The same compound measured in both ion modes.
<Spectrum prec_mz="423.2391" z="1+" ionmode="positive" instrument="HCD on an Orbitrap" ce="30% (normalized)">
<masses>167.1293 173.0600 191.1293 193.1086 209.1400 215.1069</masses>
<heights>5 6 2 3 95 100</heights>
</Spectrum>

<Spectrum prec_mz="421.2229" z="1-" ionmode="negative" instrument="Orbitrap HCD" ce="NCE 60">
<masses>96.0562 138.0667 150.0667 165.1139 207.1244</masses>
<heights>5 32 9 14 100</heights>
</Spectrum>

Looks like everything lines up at 422.2318 from 423.2391 as [M+H]+; 422.2302 from 421.2229 as [M-H]- neutral.
Formula: C24H30N4O3
Fragments: from the [M-H]- precursor, 207.1244 C10H15N4O-, 165.1139 C8H13N4-, 150.0667 C7H8N3O-, 138.0667 C6H8N3O-, 96.0562 C4H6N3-
Smiles: CC(=O)Nc1cn[nH]c1C1CCCN(C(=O)Cc2coc3cc(C)c(C(C)C)cc23)C1
